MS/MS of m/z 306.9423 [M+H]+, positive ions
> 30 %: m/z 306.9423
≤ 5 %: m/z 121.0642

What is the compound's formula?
C13H7BrO2S
What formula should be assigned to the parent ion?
C13H8BrO2S+
Which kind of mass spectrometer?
Orbitrap ID-X
Which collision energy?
NCE 20
